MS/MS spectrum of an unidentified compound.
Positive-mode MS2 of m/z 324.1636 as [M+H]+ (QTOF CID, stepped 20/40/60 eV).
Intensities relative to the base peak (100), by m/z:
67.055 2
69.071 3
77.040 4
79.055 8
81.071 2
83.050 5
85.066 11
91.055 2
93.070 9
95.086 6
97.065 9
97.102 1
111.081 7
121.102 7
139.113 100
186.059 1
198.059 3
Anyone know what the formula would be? C17H25NO3S. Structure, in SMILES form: CCS(=O)(=O)c1ccccc1NC(C1CC1)C1CCCCO1.
